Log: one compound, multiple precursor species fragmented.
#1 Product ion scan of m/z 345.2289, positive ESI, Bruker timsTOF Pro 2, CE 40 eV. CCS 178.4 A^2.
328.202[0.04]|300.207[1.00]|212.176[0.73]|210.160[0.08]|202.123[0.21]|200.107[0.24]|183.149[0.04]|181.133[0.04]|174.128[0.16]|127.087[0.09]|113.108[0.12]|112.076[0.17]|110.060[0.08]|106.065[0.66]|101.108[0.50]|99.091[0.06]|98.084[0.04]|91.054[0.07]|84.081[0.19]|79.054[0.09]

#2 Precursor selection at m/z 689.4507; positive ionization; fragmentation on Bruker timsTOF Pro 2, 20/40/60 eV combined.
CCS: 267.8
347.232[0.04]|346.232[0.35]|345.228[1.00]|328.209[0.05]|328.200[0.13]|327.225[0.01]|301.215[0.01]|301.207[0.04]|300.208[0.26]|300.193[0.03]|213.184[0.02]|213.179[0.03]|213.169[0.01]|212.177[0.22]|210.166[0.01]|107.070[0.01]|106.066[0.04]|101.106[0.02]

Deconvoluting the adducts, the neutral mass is 344.2216 from 345.2289 as [M+H]+; 344.2217 from 689.4507 as [2M+H]+.
Determine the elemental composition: C19H28N4O2. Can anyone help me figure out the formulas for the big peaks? from the [M+H]+ precursor, 300.207 C18H26N3O+; 212.176 C11H22N3O+; 200.107 C13H14NO+; 106.065 C7H8N+; 101.108 C5H13N2+. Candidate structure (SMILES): N1(C(=O)C(N)c2ccccc2)CCCC(C(=O)N2CCN(C)CC2)C1.
